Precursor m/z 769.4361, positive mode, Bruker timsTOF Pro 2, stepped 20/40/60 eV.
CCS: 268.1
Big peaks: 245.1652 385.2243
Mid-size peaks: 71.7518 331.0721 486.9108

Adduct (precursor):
[2M+H]+
Molecular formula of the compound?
C21H28N4O3
Which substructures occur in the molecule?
amide; tertiary amine; benzene ring; piperidine
Structure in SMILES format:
CN(C)C(=O)c1cccc(CN2CCCCC2c2nnc(C3CCCO3)o2)c1
